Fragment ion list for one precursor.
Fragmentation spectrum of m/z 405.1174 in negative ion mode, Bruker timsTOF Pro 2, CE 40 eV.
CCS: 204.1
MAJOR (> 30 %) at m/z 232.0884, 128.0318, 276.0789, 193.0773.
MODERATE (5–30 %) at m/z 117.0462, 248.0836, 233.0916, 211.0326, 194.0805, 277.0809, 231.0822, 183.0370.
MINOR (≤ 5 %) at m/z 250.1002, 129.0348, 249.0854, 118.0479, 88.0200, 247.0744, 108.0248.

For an [M-H]- ion, the uncharged species has mass 405.1174 + 1.0073 = 406.1247 Da.
Of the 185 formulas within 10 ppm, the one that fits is C22H16F2N4O2 (+1.3 ppm, RDBE 16).
Interpreting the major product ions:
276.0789 C16H10N3O2-, loss of C6H5F2N
232.0884 C15H10N3-, loss of C7H5F2NO2
211.0326 C9H5F2N2O2-, loss of C13H10N2
193.0773 C13H9N2-, loss of C9H6F2N2O2
128.0318 C6H4F2N-, loss of C16H11N3O2
117.0462 C7H5N2-, loss of C15H10F2N2O2
Portions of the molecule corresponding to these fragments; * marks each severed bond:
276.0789 *C(=O)CNC(=O)c1ccc(-n2cnc3ccccc32)cc1
211.0326 *C(=O)NCC(=O)Nc1ccc(F)c(F)c1
193.0773 *c1ccc(-n2cnc3ccccc32)cc1
128.0318 *Nc1ccc(F)c(F)c1
These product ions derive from O=C(CNC(=O)c1ccc(-n2cnc3ccccc32)cc1)Nc1ccc(F)c(F)c1, molecular formula C22H16F2N4O2.
